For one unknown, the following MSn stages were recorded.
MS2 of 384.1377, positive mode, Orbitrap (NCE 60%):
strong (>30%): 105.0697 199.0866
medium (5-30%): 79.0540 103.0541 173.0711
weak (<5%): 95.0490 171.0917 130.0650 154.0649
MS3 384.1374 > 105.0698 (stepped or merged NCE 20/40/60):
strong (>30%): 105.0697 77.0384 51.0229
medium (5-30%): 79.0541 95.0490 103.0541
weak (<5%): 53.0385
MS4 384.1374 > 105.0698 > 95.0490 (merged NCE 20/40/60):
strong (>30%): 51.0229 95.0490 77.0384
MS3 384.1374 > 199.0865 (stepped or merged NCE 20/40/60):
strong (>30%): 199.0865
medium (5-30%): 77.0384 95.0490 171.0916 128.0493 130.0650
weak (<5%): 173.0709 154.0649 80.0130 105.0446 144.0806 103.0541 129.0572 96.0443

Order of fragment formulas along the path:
C20H22N3O3S+ -(C12H13N3O3S)-> C8H9+
C20H22N3O3S+ -(C8H11NO2S)-> C12H11N2O+
ADDUCT	[M+H]+
FORMULA	C20H21N3O3S
SMILES	O=c1ccc(-c2ccccc2)nn1CCNS(=O)(=O)CCc1ccccc1
